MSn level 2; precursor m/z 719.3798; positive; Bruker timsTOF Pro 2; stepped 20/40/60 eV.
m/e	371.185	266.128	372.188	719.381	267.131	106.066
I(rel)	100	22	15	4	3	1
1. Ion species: [2M+Na]+
2. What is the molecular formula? C21H24N4O
3. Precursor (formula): C42H48N8NaO2+
4. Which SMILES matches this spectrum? O=C(CCC1CCC1)Nc1nc2ccccc2n1CCc1ccccn1
